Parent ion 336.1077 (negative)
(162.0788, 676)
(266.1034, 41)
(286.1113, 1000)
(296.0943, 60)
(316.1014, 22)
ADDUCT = [M-H]-
FORMULA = C15H14F3N5O
FRAGMENTS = 296.0943 C15H11FN5O-; 286.1113 C14H13FN5O-; 162.0788 C7H8N5-
SMILES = Cc1nc(NCc2c(F)cccc2OC(F)F)c2cnn(C)c2n1
INSTRUMENT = Bruker timsTOF Pro 2
COLLISION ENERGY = 20 eV
CCS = 174.1
